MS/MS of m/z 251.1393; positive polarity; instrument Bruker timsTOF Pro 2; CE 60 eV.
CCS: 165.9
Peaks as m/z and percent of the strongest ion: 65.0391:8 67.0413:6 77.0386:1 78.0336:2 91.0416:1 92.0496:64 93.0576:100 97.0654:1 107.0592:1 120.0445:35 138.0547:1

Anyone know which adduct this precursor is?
[M+H]+
What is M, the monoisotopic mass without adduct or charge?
250.1317
Which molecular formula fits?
C13H18N2O3
Resolved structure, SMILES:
n1cccc(CC(=O)NCC2(O)CCOC2C)c1
